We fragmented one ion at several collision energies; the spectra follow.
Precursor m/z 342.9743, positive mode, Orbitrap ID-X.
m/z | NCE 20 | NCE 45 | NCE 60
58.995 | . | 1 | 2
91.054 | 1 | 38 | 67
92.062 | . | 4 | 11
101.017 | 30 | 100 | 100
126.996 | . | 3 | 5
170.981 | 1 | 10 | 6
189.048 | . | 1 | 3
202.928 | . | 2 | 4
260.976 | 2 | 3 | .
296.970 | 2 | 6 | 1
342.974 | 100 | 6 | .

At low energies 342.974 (C12H12BrN2O3S+) dominates the spectrum; 101.017 (C3H5N2S+) does so at high energies.
Which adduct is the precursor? [M+H]+. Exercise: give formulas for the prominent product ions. 170.981 C7H8Br+; 101.017 C3H5N2S+; 92.062 C7H8+; 91.054 C7H7+. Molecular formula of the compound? C12H11BrN2O3S. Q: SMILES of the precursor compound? O=C(Nc1nccs1)C1C2CC3C(OC(=O)C31)C2Br.
